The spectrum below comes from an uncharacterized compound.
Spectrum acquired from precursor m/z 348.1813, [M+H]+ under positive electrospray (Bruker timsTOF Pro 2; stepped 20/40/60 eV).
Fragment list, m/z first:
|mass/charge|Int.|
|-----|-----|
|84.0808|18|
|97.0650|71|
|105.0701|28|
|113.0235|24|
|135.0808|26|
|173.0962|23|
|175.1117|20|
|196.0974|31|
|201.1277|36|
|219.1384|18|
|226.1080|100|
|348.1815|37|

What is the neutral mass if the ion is [M+H]+? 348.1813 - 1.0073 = 347.1740 Da.
Taking C19H25NO5 from the 40 candidates at 10 ppm (+2.2 ppm error, RDBE 8).
The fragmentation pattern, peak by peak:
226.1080 C11H16NO4+, loss of C8H10O
201.1277 C14H17O+, loss of C5H9NO4
196.0974 C10H14NO3+, loss of C9H12O2
135.0808 C9H11O+, loss of C10H15NO4
113.0235 C5H5O3+, loss of C14H21NO2
105.0701 C8H9+, loss of C11H17NO5
97.0650 C6H9O+, loss of C13H17NO4
Pieces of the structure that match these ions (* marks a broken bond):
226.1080 *C1(CNC(=O)C2CC2C(=O)O)CCOCC1
113.0235 *C(=O)C1CC1C(=O)O
97.0650 *CC1(*)CCOCC1
The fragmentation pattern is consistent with COc1ccc(C)cc1C1(CNC(=O)C2CC2C(=O)O)CCOCC1, formula C19H25NO5.
